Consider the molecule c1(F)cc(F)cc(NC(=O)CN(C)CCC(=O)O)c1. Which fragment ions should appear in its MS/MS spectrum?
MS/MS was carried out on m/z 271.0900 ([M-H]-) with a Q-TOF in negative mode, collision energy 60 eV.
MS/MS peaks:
strong (>30%): 128.032 [C6H4F2N-]
medium (5-30%): 87.012 [C6HN-] 88.020 [C6H2N-] 108.026 168.027 [C8H4F2NO-]
Collision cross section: 158.3
